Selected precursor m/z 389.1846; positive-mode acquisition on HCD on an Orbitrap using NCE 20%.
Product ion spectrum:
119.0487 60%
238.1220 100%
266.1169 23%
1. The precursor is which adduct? [M+H]+
2. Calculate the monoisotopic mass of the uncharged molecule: 388.1787
3. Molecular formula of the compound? C24H24N2O3
4. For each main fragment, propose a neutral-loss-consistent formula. 266.1169 C17H16NO2+, 238.1220 C16H16NO+, 119.0487 C8H7O+
5. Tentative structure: COc1ccc(NC(=O)C(Cc2ccccc2)NC(=O)c2ccc(C)cc2)cc1
